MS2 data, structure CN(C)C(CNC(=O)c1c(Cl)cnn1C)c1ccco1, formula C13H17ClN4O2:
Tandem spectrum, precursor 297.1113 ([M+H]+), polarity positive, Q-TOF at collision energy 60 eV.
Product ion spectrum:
73.9797:10 79.0294:3 80.0374:14 87.9956:13 115.0060:2 143.0010:100
CCS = 167.2
